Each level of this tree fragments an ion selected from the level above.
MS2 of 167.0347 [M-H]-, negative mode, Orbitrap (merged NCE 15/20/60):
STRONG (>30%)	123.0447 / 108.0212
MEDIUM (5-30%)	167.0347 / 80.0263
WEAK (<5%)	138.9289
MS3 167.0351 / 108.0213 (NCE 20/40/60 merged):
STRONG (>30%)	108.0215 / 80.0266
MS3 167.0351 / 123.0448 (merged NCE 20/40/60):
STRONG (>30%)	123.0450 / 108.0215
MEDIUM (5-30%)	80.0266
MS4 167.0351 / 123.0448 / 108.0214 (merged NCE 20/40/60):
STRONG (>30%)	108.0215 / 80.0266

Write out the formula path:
C8H7O4-, minus C2H3O2 gives C6H4O2-
C8H7O4-, minus CO2 gives C7H7O2-, minus CH3 gives C6H4O2-
1. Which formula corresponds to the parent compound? C8H8O4
2. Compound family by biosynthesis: Shikimates and Phenylpropanoids > Phenolic acids (C6-C1) > Simple phenolic acids
3. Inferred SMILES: COc1cccc(O)c1C(=O)O
4. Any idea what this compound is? 2-Hydroxy-6-methoxybenzoic acid
5. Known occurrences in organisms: Securidaca longipedunculata, Leptosphaeria spegazzinii, among others
